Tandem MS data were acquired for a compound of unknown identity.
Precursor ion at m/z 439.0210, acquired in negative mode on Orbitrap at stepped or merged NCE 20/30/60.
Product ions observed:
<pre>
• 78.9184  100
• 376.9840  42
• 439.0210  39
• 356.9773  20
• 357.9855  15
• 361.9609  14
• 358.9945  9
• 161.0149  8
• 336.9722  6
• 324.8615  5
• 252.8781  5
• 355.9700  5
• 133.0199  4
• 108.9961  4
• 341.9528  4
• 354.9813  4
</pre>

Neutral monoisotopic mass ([M-H]-): 439.0210 + 1.0073 = 440.0283 Da
Allowing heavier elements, C17H15BrF2N4O3 fits at -2.9 ppm (RDBE 11).
Peak-by-peak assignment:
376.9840 C15H8BrF2N4O-, loss of C2H6O2
358.9945 C15H9BrFN4O-, loss of C2H5FO2
356.9773 C15H7BrFN4O-, loss of C2H7FO2
354.9813 C15H8BrN4O2-, loss of C2H6F2O
336.9722 C15H6BrN4O-, loss of C2H8F2O2
78.9184 Br-, loss of C17H14F2N4O3; bromide
Suggested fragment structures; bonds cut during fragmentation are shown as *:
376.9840 *NC(=O)c1cc2c(ncn2C)c(F)c1Nc1ccc(Br)cc1F
The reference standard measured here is Binimetinib, C17H15BrF2N4O3, Cn1cnc2c(F)c(Nc3ccc(Br)cc3F)c(C(=O)NOCCO)cc21.
Which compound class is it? Benzene and substituted derivatives / Benzoic acids and derivatives
